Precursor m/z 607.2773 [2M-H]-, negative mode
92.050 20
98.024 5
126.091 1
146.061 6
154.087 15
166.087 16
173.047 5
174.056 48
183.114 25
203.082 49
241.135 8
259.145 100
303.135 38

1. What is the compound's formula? C16H20N2O4
2. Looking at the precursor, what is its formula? C32H39N4O8-
3. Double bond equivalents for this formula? 8
4. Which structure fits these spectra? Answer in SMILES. CC(C)CN1CC(C(=O)Nc2cccc(C(=O)O)c2)CC1=O
5. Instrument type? Bruker timsTOF Pro 2
6. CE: 60 eV
7. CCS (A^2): 251.1
